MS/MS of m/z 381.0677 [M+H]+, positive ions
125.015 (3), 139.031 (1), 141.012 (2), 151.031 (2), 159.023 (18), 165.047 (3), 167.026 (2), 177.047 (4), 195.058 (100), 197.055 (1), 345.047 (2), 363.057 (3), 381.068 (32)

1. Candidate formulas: C14H12N4O9 (0.0 ppm), C17H17ClN2O4S (+1.8 ppm), C14H21Cl2F3O2S (+3.4 ppm), C16H17F4O2PS (-4.9 ppm); 190 CHNOPSFCl formulas within 10 ppm
2. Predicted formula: C17H17ClN2O4S
3. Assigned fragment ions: 195.058 C11H12ClO+, 177.047 C11H10Cl+, 165.047 C10H10Cl+
4. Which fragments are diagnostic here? 125.015 = chlorobenzyl
5. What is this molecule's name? 2-({[4-(4-chlorophenyl)oxan-4-yl]formamido}methyl)-1,3-thiazole-4-carboxylic acid
6. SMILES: c1cc(C2(C(=O)NCc3nc(C(=O)O)cs3)CCOCC2)ccc1Cl
7. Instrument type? Bruker timsTOF Pro 2
8. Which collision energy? 20 eV
9. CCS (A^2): 184.3
